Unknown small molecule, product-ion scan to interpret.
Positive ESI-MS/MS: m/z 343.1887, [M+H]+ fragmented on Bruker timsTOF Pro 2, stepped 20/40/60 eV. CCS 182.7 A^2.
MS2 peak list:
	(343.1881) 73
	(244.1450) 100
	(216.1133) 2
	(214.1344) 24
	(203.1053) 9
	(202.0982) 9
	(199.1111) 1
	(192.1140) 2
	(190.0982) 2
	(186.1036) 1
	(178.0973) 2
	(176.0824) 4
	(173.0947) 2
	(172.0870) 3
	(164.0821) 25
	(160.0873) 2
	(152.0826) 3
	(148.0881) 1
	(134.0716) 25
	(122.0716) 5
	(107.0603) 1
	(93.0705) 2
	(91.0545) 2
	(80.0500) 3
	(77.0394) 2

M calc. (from [M+H]+): 343.1887 - 1.0073 = 342.1814 Da
formula_candidates=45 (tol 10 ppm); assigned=C17H22N6O2; error=+2.9 ppm; rdbe=10
Here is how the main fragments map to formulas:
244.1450 C14H18N3O+, loss of C3H5N3O
214.1344 C13H16N3+, loss of C4H7N3O2
203.1053 C9H11N6+, loss of C8H12O2
202.0982 C11H12N3O+, loss of C6H11N3O
176.0824 C9H10N3O+, loss of C8H13N3O
164.0821 C8H10N3O+, loss of C9H13N3O
134.0716 C7H8N3+, loss of C10H15N3O2
122.0716 C6H8N3+, loss of C11H15N3O2
Fragment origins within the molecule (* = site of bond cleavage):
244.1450 *C1C(C2CC2)CCN1c1ncc2c(n1)CCOC2
202.0982 *C1CCN(c2ncc3c(n2)CCOC3)C1*
176.0824 *CCN(*)c1ncc2c(n1)CCOC2
Result: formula C17H22N6O2, SMILES Cn1c(C2C(C3CC3)CCN2c2ncc3c(n2)CCOC3)n[nH]c1=O
